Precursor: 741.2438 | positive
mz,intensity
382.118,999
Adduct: [2M+Na]+. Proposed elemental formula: C18H18FN3O4. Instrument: Bruker timsTOF Pro 2. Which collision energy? 20/40/60 eV combined. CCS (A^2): 262.1.
